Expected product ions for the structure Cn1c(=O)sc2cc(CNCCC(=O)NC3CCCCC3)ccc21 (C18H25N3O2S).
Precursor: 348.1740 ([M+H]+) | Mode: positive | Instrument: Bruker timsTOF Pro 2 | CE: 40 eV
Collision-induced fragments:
major (over 30%) at m/z 178.0330 [C9H8NOS+].
moderate (5 to 30%) at m/z 150.0380 [C8H8NS+], 149.0303 [C8H7NS+].
Ion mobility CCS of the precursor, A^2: 195.9
